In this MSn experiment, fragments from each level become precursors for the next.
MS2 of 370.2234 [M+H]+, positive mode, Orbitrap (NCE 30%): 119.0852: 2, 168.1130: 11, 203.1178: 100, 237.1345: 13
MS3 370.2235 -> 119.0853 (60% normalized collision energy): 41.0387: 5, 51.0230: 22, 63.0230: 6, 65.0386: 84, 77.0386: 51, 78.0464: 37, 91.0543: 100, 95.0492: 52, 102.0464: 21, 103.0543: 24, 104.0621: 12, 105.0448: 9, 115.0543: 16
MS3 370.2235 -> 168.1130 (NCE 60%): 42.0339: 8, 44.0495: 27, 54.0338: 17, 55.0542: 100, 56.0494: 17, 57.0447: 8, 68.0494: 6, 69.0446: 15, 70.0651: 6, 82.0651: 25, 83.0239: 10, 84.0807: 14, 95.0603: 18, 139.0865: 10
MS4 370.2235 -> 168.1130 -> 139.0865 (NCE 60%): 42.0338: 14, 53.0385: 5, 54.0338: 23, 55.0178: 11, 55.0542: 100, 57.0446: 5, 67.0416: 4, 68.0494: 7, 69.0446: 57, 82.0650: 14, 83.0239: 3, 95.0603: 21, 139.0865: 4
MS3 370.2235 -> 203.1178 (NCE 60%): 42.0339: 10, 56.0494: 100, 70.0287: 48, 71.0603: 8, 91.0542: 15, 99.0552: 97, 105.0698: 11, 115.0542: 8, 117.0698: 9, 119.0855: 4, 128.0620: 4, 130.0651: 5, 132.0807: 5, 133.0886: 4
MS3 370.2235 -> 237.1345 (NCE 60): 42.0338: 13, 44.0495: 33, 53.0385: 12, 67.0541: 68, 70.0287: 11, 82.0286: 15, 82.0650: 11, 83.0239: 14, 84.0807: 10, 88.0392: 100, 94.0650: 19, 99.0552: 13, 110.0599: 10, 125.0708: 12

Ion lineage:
C20H28N5O2+ -(C11H17N5O2)-> C9H11+
C20H28N5O2+ -(C12H14N2O)-> C8H14N3O+ -(CH3N)-> C7H11N2O+
C20H28N5O2+ -(C8H13N3O)-> C12H15N2O+
C20H28N5O2+ -(C9H11N)-> C11H17N4O2+
So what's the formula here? C20H27N5O2. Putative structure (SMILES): Cc1noc(C2CCCN(C(=O)NCCN3CCc4ccccc4C3)C2)n1.
